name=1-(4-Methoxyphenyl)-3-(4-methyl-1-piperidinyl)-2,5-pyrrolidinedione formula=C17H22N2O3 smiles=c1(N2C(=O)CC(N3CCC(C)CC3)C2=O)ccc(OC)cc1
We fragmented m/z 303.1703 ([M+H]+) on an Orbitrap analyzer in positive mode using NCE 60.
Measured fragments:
strong (>30%): 126.1278 [C8H16N+] 138.0915 [C8H12NO+] 152.1072 [C9H14NO+]
medium (5-30%): 55.0179 [C3H3O+] 55.0543 [C4H7+] 56.0496 [C3H6N+] 58.0652 [C3H8N+] 81.0699 [C6H9+] 83.0856 [C6H11+] 84.0808 [C5H10N+] 98.0965 [C6H12N+] 100.1121 [C6H14N+] 110.0965 [C7H12N+] 122.0602 [C7H8NO+] 134.0602 [C8H8NO+] 136.0759 [C8H10NO+] 176.0710 [C10H10NO2+]
weak (<5%): 68.0495 [C4H6N+] 70.0652 [C4H8N+] 204.0661 [C11H10NO3+]
